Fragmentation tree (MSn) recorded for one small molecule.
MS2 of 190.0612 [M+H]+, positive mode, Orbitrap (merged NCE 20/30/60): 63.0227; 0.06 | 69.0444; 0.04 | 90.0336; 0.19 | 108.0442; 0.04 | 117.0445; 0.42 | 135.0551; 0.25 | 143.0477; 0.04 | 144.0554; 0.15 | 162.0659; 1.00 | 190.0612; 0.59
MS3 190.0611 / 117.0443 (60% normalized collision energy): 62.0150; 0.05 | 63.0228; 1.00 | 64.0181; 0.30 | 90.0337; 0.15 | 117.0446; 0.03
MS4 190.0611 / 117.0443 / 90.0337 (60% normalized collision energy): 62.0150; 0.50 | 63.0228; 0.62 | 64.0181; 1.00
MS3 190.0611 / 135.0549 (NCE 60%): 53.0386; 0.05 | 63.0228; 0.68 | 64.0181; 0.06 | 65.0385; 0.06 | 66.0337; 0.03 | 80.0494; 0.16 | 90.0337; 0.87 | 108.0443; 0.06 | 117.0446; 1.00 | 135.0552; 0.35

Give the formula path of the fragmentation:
C9H8N3O2+, minus C2HNO gives C7H7N2O+
Formula	C9H7N3O2
Name	6-(1H-pyrazol-1-yl)pyridine-2-carboxylic acid
Smiles	O=C(O)c1cccc(-n2cccn2)n1
